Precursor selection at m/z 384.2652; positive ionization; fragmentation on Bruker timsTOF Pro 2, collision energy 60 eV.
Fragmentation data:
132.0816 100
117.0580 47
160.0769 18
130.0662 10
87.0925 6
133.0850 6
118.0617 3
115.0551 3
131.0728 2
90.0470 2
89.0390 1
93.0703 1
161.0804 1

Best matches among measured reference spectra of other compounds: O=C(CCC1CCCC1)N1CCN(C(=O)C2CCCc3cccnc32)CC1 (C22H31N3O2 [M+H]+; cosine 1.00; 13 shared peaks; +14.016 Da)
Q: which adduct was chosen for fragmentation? [M+H]+
Which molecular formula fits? C23H33N3O2
Proposed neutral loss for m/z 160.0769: C13H24N2O
Proposed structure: O=C(CCC1CCCCC1)N1CCN(C(=O)C2CCCc3cccnc32)CC1
